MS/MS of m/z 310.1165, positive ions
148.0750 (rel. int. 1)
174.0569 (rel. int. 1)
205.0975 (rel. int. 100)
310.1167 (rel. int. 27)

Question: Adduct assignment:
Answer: [M+Na]+
Question: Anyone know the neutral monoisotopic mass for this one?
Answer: 287.1270
Question: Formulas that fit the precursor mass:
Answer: C15H17N3O3 (+1.0 ppm), C8H23ClN5O2P (-1.8 ppm), C10H18ClN7O (+4.0 ppm), C13H22NO4P (-4.8 ppm), C8H22N3O6P (+9.3 ppm); 29 CHNOPSFCl formulas within 10 ppm
Question: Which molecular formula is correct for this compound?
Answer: C15H17N3O3
Question: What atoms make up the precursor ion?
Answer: C15H17N3NaO3+
Question: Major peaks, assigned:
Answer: 205.0975 C11H13N2O2+
Question: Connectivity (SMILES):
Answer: CNC(=O)C1CN(Cc2cc(C)on2)c2ccccc2O1
Question: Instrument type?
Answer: Bruker timsTOF Pro 2
Question: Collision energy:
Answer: 20 eV
Question: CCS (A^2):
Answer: 167.8
